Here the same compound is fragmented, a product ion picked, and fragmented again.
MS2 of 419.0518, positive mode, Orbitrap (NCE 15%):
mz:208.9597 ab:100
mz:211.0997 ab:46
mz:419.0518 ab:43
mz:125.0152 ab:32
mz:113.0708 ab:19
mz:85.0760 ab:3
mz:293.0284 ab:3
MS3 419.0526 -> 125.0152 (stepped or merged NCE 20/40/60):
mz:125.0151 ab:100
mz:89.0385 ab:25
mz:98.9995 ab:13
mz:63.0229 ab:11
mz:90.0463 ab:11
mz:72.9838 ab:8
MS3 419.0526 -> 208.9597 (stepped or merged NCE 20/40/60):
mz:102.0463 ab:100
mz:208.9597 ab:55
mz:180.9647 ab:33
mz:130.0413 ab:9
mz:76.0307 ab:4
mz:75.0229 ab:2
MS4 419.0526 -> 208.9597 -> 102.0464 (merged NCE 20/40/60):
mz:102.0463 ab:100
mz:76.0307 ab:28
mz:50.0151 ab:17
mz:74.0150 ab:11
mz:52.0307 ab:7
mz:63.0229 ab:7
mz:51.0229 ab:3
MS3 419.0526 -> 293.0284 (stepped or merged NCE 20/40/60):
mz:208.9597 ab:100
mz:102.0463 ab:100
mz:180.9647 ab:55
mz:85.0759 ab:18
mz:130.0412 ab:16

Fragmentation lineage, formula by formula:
C20H21BrClN2O+ -(C13H15BrN2O)-> C7H6Cl+
C20H21BrClN2O+ -(C11H15ClN2)-> C9H6BrO+ -(CBrO)-> C8H6+
C20H21BrClN2O+ -(C7H7Cl)-> C13H14BrN2O+
{"adduct": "[M+H]+", "formula": "C20H20BrClN2O", "smiles": "O=C(C=Cc1ccc(Br)cc1)N1CCN(Cc2ccc(Cl)cc2)CC1"}
